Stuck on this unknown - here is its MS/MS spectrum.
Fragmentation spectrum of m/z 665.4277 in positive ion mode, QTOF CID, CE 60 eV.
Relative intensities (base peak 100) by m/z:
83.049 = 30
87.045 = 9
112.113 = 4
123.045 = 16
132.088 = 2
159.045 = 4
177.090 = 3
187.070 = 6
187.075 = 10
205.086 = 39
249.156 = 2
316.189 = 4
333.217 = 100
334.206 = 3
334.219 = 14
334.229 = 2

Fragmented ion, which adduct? [2M+H]+. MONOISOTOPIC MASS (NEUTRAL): 332.2100. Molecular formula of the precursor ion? C38H57N4O6+. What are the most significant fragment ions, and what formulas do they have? 333.217 C19H29N2O3+, 205.086 C12H13O3+, 83.049 C5H7O+. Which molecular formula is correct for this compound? C19H28N2O3. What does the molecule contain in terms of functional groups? amide, primary amine, benzene ring, piperidine. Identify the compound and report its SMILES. CC(N)C1CCCN(C(=O)c2ccccc2OCC2CCCO2)C1.
